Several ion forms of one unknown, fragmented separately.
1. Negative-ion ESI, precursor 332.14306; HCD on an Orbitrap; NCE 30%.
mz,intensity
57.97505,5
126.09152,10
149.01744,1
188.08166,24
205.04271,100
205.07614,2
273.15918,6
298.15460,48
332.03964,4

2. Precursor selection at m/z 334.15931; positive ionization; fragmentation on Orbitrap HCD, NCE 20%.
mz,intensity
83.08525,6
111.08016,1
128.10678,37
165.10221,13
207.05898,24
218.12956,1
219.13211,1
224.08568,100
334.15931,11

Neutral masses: 333.1503 from 332.14306 as [M-H]-, 333.1520 from 334.15931 as [M+H]+.
Give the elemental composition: C17H23N3O2S. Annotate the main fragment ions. from the [M+H]+ precursor, 224.08568 C10H14N3OS+; 207.05898 C10H11N2OS+; 165.10221 C9H13N2O+; 128.10678 C7H14NO+; 83.08525 C6H11+. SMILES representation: CCC(=O)Nc1cccc(NC(=S)NC(=O)C2CCCCC2)c1.
